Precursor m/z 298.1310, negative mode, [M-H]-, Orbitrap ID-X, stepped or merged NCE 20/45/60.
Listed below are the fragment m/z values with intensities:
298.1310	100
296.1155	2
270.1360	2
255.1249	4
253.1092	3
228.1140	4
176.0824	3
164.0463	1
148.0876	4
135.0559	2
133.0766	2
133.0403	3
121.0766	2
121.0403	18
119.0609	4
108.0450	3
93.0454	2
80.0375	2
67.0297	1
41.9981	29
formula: C15H17N5O2
name: 5-[3-(1H-imidazol-2-yl)piperidine-1-carbonyl]pyridine-2-carboxamide
smiles: NC(=O)c1ccc(C(=O)N2CCCC(c3ncc[nH]3)C2)cn1
